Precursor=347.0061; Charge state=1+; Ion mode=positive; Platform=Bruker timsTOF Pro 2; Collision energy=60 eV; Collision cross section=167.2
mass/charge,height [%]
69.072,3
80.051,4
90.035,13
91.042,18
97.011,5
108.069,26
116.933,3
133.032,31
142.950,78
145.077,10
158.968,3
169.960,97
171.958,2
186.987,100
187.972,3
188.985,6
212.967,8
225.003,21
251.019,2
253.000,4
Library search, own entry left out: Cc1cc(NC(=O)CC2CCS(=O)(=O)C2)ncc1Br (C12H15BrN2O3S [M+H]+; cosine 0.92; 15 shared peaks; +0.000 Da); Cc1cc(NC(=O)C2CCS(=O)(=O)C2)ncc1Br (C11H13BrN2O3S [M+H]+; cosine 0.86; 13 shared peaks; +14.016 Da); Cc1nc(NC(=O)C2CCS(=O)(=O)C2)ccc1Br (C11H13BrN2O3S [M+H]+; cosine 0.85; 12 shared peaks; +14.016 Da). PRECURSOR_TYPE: [M+H]+. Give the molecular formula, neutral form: C12H15BrN2O3S. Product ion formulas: 225.003 C9H10BrN2+; 186.987 C6H8BrN2+; 169.960 C6H5BrN+; 133.032 C5H9O2S+; 108.069 C6H8N2+. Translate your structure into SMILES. Cc1nc(NC(=O)CC2CCS(=O)(=O)C2)ccc1Br.
